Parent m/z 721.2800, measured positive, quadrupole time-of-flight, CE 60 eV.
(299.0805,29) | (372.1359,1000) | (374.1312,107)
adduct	[2M+Na]+
formula	C17H23N3O3S
